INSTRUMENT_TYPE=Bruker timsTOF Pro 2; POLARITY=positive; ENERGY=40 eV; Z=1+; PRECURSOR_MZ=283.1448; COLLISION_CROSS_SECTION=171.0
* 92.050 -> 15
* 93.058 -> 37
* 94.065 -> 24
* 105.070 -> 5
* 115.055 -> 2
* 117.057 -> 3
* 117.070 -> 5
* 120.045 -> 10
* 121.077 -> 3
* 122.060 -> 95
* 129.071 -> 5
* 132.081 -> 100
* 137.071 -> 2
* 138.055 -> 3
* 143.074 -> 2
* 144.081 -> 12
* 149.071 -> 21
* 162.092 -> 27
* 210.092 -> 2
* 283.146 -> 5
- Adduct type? [M+H]+
- Which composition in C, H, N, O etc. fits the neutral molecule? C17H18N2O2
- Structural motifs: amide; alcohol; benzene ring; pyridine
- Annotation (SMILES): Cc1cncc(C(=O)N2CCc3ccccc3C2CO)c1
